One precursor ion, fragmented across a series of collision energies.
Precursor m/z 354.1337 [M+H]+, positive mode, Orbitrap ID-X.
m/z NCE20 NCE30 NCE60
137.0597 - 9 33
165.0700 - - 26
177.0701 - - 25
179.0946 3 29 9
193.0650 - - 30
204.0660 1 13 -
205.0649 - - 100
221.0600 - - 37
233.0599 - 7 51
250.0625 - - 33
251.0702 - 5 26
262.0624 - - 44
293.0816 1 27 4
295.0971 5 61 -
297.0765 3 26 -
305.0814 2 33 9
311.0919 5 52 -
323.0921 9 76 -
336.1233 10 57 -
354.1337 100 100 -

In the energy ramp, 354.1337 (C20H20NO5+) starts as the base peak and 205.0649 (C15H9O+) ends as it.
Peak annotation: 336.1233 C20H18NO4+; 323.0921 C19H15O5+; 311.0919 C18H15O5+; 305.0814 C19H13O4+; 297.0765 C17H13O5+; 295.0971 C18H15O4+; 293.0816 C18H13O4+; 262.0624 C17H10O3+
Molecular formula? C20H19NO5
To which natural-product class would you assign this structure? Alkaloids > Tyrosine alkaloids > Aporphine alkaloids
Suggested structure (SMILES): COc1cc2c(cc1O)C1(Cc3ccc4c(c3C1=O)OCO4)N(C)CC2
Name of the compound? Parfumine
